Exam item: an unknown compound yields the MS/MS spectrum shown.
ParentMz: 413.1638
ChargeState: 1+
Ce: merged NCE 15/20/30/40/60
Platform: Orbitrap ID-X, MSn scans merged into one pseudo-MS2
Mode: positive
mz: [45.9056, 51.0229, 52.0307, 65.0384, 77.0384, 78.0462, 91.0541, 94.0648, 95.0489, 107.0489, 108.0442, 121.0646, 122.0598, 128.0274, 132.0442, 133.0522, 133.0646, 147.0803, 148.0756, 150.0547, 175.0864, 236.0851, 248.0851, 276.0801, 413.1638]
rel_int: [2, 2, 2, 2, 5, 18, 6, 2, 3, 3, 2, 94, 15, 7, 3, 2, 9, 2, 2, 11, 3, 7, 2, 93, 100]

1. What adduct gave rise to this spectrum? [M+H]+
2. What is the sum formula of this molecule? C21H24N4O3S
3. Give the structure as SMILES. CCOc1ccc(NC(=O)CSc2nnc(Cc3ccc(OC)cc3)n2C)cc1
